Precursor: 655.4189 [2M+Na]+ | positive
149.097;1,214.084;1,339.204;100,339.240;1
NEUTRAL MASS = 316.2151
FORMULA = C19H28N2O2
FRAGMENTS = 339.204 C19H28N2NaO2+
SMILES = CCC(NC(=O)N1CCC2(CCC2)CC1)c1ccc(OC)cc1
INSTRUMENT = Bruker timsTOF Pro 2
COLLISION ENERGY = 60 eV
CCS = 260.1
